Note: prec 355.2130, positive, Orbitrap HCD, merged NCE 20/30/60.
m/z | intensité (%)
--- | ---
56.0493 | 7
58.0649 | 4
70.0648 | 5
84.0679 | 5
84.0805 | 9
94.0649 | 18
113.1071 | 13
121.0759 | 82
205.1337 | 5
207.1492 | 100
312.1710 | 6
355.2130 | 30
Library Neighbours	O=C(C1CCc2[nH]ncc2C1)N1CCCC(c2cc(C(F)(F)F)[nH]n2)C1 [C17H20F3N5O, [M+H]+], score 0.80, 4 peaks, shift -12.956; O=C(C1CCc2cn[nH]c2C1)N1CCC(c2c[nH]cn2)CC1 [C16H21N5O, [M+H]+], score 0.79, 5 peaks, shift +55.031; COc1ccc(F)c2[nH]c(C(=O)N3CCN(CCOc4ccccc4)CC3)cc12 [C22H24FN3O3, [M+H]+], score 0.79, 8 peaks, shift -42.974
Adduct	[M+H]+
Formula	C20H26N4O2
Fragments	207.1492 C12H19N2O+; 121.0759 C7H9N2+; 113.1071 C6H13N2+; 94.0649 C6H8N+; 84.0805 C5H10N+
Rdbe	10
Smiles	O=C(C1CCc2[nH]ncc2C1)N1CCN(CCOc2ccccc2)CC1
